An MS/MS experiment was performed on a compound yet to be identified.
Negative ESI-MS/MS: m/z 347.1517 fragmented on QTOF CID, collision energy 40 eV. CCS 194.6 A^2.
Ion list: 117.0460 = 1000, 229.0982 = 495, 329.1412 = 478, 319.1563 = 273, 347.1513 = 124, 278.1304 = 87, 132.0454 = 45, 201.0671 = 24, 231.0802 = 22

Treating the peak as [M-H]- leaves a neutral of 347.1517 + 1.0073 = 348.1590 Da.
There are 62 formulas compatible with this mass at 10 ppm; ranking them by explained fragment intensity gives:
C20H20N4O2 +1.0 ppm, 100%
C10H18F2N10O2 +2.2 ppm, 99%
C12H24N6O4S +2.9 ppm, 99%
Looks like C20H20N4O2 is the answer: fragments fit, +1.0 ppm, RDBE 13.
Interpretation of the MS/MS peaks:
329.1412 C20H17N4O-, loss of water (H2O)
319.1563 C19H19N4O-, loss of carbon monoxide (CO)
278.1304 C17H16N3O-, loss of C3H3NO
229.0982 C13H13N2O2-, loss of C7H6N2
132.0454 C8H6NO-, loss of C12H13N3O
117.0460 C7H5N2-, loss of C13H14N2O2
Likely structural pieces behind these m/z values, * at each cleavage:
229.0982 *C(=O)Nc1cccc(C(=O)N2CCCC2)c1C
117.0460 *c1ccc(C#N)c(C)n1
Pretty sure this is 5-cyano-6-methyl-N-[2-methyl-3-(pyrrolidine-1-carbonyl)phenyl]pyridine-2-carboxamide, C20H20N4O2, SMILES Cc1nc(C(=O)Nc2cccc(C(=O)N3CCCC3)c2C)ccc1C#N.
